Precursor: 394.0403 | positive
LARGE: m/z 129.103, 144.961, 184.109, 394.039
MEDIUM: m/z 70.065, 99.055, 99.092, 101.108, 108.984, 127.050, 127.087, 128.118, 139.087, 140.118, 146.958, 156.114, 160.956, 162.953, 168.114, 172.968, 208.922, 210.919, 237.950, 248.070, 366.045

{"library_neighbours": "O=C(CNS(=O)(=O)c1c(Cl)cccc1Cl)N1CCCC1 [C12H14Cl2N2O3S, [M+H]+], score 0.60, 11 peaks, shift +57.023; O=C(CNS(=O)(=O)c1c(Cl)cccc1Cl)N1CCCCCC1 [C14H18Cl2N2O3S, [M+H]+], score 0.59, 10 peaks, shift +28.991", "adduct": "[M+H]+", "formula": "C14H17Cl2N3O4S", "groups": "amide, lactam, sulfonamide, benzene ring, aryl chloride", "smiles": "CN1CCCN(C(=O)CNS(=O)(=O)c2c(Cl)cccc2Cl)CC1=O", "instrument": "Bruker timsTOF Pro 2", "collision_energy": "20/40/60 eV combined", "ccs": "178.3"}
